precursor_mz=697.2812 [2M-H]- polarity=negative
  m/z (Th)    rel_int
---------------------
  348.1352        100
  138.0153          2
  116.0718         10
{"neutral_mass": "349.1438", "formula": "C17H20FN3O4", "fragments": "116.0718 C5H10NO2-", "smiles": "CCC(C)(NC(=O)CCc1nc(-c2ccc(F)c(C)c2)no1)C(=O)O", "instrument": "Bruker timsTOF Pro 2", "collision_energy": "40 eV", "ccs": "253.9"}
